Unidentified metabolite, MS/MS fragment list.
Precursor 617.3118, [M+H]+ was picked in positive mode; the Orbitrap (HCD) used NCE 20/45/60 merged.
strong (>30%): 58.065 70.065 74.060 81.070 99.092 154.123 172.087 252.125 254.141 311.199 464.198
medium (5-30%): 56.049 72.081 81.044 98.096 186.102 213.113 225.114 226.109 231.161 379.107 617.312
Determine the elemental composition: C33H41ClN8O2. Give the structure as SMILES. CCC(=O)NC1CCC(N2C(=O)N(c3ccccc3Cl)Cc3cnc(Nc4ccc(N5CCN(C)CC5)c(C)c4)nc32)CC1.
